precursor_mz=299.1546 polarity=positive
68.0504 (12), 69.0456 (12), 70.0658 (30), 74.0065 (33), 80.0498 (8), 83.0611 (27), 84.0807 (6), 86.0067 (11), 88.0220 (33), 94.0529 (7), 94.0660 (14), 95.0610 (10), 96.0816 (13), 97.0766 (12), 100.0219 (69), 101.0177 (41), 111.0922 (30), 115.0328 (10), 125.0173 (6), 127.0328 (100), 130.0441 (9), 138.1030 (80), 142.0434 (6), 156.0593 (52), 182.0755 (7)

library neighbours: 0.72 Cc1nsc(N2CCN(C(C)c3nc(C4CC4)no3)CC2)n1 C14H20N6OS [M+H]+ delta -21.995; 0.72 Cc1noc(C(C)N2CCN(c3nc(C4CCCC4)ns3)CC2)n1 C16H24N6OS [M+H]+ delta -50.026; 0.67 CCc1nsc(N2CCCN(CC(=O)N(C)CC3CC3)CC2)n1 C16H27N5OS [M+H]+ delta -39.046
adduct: [M+H]+
formula: C13H22N4O2S
precursor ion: C13H23N4O2S+
fragments: 156.0593 C6H10N3S+; 127.0328 C5H7N2S+; 101.0177 C3H5N2S+
smiles: CCOC(=O)C(C)N1CCN(c2nc(CC)ns2)CC1
instrument: Bruker timsTOF Pro 2
collision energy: 60 eV
ccs: 174.9
